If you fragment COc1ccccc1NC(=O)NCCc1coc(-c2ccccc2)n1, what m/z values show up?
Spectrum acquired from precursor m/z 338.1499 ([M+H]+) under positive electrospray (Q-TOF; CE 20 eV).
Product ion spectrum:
big peaks (over 30%)	215.0820 [C12H11N2O2+]
mid-size peaks (5 to 30%)	124.0766 [C7H10NO+], 160.0764 [C10H10NO+], 172.0762 [C11H10NO+], 189.1029 [C11H13N2O+]
small peaks (up to 5%)	338.1506 [C19H20N3O3+]
CCS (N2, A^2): 181.7
